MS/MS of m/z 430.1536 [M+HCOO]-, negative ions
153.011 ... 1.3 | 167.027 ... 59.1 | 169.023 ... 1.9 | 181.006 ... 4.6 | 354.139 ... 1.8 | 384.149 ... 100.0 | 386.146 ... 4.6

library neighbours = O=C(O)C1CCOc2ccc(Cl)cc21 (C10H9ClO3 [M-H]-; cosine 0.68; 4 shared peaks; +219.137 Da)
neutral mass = 385.1557
candidate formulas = C21H24ClN3O2 (-0.8 ppm), C15H28FNO7S (-4.3 ppm), C13H22F3N5O5 (-4.9 ppm), C13H29Cl2N7S (-7.3 ppm); 83 CHNOPSFCl formulas within 10 ppm
formula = C21H24ClN3O2
fragments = 384.149 C21H23ClN3O2-, 181.006 C9H6ClO2-, 167.027 C9H8ClO-
smiles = Cc1ccc(N2CCC(NC(=O)C3COc4ccc(Cl)cc4C3)CC2)nc1
instrument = Bruker timsTOF Pro 2
collision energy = stepped 20/40/60 eV
ccs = 289.0
